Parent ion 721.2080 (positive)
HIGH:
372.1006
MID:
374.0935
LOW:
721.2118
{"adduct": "[2M+Na]+", "formula": "C16H19N3O4S", "instrument": "Bruker timsTOF Pro 2", "collision_energy": "20 eV", "ccs": "267.0"}
